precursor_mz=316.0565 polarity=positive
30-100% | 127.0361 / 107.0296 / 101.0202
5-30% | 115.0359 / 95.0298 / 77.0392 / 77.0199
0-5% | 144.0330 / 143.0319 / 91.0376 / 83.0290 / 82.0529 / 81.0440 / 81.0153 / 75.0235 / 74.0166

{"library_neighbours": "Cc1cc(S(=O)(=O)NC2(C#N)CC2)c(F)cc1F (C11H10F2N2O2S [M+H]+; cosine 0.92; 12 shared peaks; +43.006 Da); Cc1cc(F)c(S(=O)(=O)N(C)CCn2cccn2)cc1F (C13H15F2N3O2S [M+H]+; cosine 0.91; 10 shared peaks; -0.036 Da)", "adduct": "[M+H]+", "candidate_formulas": "C12H11F2N3O3S (+1.0 ppm), C6H13F4N3O5S (-6.3 ppm), C13H12F2NO4P (+6.4 ppm); 74 CHNOPSFCl formulas within 10 ppm", "formula": "C12H11F2N3O3S", "precursor_ion": "C12H12F2N3O3S+", "fragments": "127.0361 C7H5F2+; 115.0359 C6H5F2+; 107.0296 C7H4F+", "smiles": "Cc1cc(F)c(S(=O)(=O)Nc2nnc(C3CC3)o2)cc1F", "name": "N-(5-cyclopropyl-1,3,4-oxadiazol-2-yl)-2,5-difluoro-4-methylbenzene-1-sulfonamide", "instrument": "Bruker timsTOF Pro 2", "collision_energy": "60 eV", "ccs": "165.4"}
